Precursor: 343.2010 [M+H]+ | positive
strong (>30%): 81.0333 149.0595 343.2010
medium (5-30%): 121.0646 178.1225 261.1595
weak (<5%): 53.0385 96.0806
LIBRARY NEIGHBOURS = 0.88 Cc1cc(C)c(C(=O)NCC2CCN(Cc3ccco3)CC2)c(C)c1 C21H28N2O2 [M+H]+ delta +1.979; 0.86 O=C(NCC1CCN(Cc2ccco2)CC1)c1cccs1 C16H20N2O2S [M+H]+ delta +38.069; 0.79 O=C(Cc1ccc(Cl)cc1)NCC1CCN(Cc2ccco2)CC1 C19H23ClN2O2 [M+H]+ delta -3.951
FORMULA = C20H26N2O3
FRAGMENTS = 261.1595 C15H21N2O2+, 178.1225 C11H16NO+, 149.0595 C9H9O2+, 121.0646 C8H9O+, 81.0333 C5H5O+
SMILES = CCOc1ccccc1C(=O)NCC1CCN(Cc2ccco2)CC1
INSTRUMENT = Orbitrap ID-X
COLLISION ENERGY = NCE 30%
